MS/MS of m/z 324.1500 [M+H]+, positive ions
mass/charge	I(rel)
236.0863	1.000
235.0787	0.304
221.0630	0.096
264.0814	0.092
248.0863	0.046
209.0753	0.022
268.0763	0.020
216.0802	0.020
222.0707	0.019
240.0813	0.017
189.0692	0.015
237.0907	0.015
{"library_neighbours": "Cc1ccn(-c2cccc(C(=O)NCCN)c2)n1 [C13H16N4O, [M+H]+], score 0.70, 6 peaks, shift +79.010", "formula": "C19H18FN3O", "fragments": "264.0814 C17H11FNO+; 248.0863 C17H11FN+; 236.0863 C16H11FN+; 235.0787 C16H10FN+; 221.0630 C15H8FN+", "smiles": "CNCc1ccc(-c2[nH]c3cc(F)cc4c3c2CCNC4=O)cc1", "name": "Rucaparib", "instrument": "Orbitrap ID-X", "collision_energy": "NCE 60"}
